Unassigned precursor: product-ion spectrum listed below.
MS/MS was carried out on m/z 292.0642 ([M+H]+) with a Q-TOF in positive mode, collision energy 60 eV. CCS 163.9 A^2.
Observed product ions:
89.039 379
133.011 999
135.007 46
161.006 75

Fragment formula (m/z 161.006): C9H5OS+. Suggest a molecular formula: C14H13NO4S. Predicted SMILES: O=C(O)C1COCCN1C(=O)c1ccc2sccc2c1.
